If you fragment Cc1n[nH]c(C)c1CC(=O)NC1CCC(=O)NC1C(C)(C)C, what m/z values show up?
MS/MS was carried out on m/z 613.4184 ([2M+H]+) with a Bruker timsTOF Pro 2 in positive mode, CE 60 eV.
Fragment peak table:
- 307.212 : 84 [C16H27N4O2+]
- 171.151 : 86 [C9H19N2O+]
- 154.100 : 16
- 137.071 : 60 [C7H9N2O+]
- 109.077 : 100 [C6H9N2+]
- 95.087 : 8 [C7H11+]
- 84.043 : 19 [C4H6NO+]
CCS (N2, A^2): 248.6
